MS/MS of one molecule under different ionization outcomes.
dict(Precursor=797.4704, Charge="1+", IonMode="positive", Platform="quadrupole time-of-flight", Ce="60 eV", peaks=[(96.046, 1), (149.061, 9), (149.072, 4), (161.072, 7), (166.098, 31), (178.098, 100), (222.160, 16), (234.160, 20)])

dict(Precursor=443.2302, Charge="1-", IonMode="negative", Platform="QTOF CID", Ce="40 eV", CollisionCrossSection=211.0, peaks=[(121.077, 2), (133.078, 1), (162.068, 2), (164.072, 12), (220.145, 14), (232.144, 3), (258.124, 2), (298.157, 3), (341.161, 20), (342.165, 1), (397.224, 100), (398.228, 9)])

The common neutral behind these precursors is 398.2316 from 797.4704 as [2M+H]+, 398.2320 from 443.2302 as [M+HCOO]-.
{"formula": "C22H30N4O3", "fragments": "from the [M+HCOO]- precursor, 397.224 C22H29N4O3-; 341.161 C18H21N4O3-; 220.145 C12H18N3O-; 164.072 C9H10NO2-", "smiles": "COCc1ccc(C(=O)NCC2CC(=O)N(C(C)(C)C)C2c2cnn(C)c2)cc1"}
